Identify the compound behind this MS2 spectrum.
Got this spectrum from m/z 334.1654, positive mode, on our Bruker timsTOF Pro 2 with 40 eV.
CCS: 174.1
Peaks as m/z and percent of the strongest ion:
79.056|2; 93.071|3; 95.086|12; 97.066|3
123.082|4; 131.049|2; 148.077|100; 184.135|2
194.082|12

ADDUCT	[M+H]+
FORMULA	C18H23NO5
GROUPS	carboxylic acid; amide; benzene ring
SMILES	O=C(O)C1c2ccccc2OCCN1C(=O)CCC1CCOCC1
